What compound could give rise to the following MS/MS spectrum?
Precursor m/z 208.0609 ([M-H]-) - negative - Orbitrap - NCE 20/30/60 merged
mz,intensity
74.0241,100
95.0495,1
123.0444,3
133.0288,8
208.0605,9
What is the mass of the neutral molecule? 209.0688
Elemental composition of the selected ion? C10H10NO4-
Identify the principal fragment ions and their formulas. 133.0288 C8H5O2-, 74.0241 C2H4NO2-
Label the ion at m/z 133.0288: C8H5O2-
NEUTRAL_LOSSES: C2H5NO2 (glycine) to 133.0288
Indicative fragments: 74.0241 = glycinate
Which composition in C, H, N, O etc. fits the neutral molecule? C10H11NO4
What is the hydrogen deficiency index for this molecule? 6
What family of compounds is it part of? Organic acids and derivatives / Carboxylic acids and derivatives
What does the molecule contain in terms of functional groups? carboxylic acid; amide; phenol; benzene ring
Suggested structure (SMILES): O=C(O)CNC(=O)Cc1ccc(O)cc1
Putative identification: 4-Hydroxyphenylacetylglycine
